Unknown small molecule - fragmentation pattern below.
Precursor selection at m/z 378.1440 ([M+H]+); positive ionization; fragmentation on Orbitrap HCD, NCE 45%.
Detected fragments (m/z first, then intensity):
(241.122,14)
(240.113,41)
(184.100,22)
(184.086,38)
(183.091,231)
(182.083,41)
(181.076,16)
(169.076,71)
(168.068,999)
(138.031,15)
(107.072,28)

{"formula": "C21H19N3O4", "smiles": "c12cc(OC(C)C(=O)NCc3cccnc3-c3ccncc3)ccc1OCO2"}
